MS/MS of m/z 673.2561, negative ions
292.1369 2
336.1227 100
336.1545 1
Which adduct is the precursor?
[2M-H]-
Provide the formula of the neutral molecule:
C20H19NO4
What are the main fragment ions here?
336.1227 C20H18NO4-
Which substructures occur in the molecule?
carboxylic acid; amide; methoxy; benzene ring
SMILES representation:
COc1cc(NC(=O)C2CC23CCc2ccccc23)ccc1C(=O)O
Which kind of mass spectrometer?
Bruker timsTOF Pro 2
Collision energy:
20 eV
CCS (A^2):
273.4
